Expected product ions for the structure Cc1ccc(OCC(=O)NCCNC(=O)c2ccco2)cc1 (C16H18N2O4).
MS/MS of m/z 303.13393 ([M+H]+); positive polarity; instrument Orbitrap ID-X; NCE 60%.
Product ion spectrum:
[44.04947] 52 C2H6N+, [84.06813] 74 C4H8N2+, [85.05216] 386 C4H7NO+, [91.05417] 64 C7H7+, [93.06986] 52 C7H9+
[95.01274] 999 C5H3O2+, [109.06493] 21 C7H9O+, [119.06043] 29 C7H7N2+, [121.06491] 225 C8H9O+, [137.07098] 21 C7H9N2O+
[138.05513] 559 C7H8NO2+, [171.05518] 23 C10H7N2O+
